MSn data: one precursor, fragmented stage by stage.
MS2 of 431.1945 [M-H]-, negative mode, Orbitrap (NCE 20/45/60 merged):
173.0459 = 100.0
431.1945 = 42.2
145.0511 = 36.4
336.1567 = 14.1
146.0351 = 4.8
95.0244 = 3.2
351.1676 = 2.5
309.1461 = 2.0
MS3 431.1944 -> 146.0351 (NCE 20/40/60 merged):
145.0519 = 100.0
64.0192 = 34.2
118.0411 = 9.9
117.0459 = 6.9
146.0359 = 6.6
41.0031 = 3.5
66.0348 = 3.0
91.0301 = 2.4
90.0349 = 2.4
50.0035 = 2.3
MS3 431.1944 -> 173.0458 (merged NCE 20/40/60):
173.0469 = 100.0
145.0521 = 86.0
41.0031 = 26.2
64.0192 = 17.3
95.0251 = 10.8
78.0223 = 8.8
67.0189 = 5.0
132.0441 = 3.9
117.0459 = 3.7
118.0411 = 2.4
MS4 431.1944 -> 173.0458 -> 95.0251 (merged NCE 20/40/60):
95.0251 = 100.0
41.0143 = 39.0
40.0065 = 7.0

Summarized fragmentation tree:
C22H23N8O2- -(C14H18N4O)-> C8H5N4O-
Q: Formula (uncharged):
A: C22H24N8O2
Q: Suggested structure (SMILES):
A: c1(N2CCN(C(=O)CCc3nnc4ccc(NCc5ccco5)nn34)CC2)ccccn1
